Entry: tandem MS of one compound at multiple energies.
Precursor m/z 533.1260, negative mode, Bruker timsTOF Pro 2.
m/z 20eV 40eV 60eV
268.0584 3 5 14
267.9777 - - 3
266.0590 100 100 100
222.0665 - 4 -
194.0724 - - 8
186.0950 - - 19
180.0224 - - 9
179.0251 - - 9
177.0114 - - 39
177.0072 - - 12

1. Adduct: [2M-H]-
2. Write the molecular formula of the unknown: C13H14ClNO3
3. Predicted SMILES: CN(CC(=O)O)C(=O)C1CC1c1ccccc1Cl
4. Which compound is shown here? 2-{1-[2-(2-chlorophenyl)cyclopropyl]-N-methylformamido}acetic acid
